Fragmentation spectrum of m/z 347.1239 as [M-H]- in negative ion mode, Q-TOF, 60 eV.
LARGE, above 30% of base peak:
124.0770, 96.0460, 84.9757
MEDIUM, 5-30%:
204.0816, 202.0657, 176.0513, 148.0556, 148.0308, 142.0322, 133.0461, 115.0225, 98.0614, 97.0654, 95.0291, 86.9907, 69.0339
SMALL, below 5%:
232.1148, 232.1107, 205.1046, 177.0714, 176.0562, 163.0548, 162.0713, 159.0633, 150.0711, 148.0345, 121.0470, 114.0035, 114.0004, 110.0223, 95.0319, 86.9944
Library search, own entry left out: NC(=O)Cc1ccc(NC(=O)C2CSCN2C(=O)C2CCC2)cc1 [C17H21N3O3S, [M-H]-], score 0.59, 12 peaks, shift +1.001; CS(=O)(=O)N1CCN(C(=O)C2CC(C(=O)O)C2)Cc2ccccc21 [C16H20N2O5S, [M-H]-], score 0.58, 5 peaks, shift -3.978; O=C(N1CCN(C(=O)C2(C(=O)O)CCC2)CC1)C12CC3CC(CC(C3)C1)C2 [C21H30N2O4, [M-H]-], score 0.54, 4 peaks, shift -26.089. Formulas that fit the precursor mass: C18H21FN2O2S (+1.1 ppm), C11H25ClN2O8 (+3.5 ppm), C15H22ClF5O (+9.3 ppm); 85 CHNOPSFCl formulas within 10 ppm. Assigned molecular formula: C18H21FN2O2S. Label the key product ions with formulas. 124.0770 C7H10NO-; 96.0460 C5H6NO-; 84.9757 C3HOS-. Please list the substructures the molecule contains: amide, thioether, benzene ring, aryl fluoride. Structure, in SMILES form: c1cc(C2CC2NC(=O)C2CSCN2C(=O)C2CCC2)ccc1F. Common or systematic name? 3-cyclobutanecarbonyl-N-[2-(4-fluorophenyl)cyclopropyl]-1,3-thiazolidine-4-carboxamide.
